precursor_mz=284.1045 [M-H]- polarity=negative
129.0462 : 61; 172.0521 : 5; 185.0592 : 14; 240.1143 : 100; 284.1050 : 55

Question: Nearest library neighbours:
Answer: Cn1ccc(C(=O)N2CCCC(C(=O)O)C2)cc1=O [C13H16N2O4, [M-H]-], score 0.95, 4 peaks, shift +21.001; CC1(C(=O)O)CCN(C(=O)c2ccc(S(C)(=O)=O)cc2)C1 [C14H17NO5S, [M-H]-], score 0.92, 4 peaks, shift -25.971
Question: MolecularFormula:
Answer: C15H15N3O3
Question: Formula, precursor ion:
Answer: C15H14N3O3-
Question: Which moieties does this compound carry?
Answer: carboxylic acid, amide, benzene ring, pyrrolidine
Question: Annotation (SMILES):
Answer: CC1(C(=O)O)CCN(C(=O)c2ccc3nccnc3c2)C1
Question: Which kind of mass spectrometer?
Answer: Bruker timsTOF Pro 2
Question: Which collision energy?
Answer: stepped 20/40/60 eV
Question: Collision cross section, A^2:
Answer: 171.6
